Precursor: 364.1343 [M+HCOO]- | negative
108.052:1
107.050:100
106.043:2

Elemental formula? C16H21N3O2S
Contained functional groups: urea; benzene ring; thiazole
Candidate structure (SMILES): N(C(=O)NC(C)c1nccs1)C(C)COc1cccc(C)c1
Which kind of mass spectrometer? Bruker timsTOF Pro 2
Energy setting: 40 eV
Collision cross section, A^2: 192.2
